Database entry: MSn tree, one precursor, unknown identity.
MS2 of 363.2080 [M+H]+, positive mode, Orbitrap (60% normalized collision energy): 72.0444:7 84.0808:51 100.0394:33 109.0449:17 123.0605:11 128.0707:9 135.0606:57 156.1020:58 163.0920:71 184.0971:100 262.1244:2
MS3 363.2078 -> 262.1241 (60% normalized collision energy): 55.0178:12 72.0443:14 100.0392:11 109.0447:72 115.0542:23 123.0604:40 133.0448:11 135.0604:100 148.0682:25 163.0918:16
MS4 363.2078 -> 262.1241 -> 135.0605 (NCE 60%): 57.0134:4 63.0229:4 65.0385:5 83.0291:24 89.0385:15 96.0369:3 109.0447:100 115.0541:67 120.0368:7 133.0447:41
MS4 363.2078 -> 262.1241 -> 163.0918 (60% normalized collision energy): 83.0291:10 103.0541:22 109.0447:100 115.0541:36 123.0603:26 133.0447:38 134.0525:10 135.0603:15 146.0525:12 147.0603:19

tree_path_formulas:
C20H28FN2O3+ -(C5H11NO)-> C15H17FNO2+ -(C6H9NO2)-> C9H8F+
C20H28FN2O3+ -(C5H11NO)-> C15H17FNO2+ -(C4H5NO2)-> C11H12F+
- Based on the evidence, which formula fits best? C20H27FN2O3
- Compound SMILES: C1CN(C(=O)CCC(=O)N2C(C)Cc3cc(F)ccc3C2C)CCC1O
